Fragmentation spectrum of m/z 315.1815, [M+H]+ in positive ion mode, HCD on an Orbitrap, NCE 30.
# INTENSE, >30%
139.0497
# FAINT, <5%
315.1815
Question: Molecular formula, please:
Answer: C17H22N4O2
Question: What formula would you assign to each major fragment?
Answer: 139.0497 C6H7N2O2+
Question: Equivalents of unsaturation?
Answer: 9
Question: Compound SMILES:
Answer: COc1nn(C)cc1C(=O)N1CCN(Cc2ccccc2)CC1
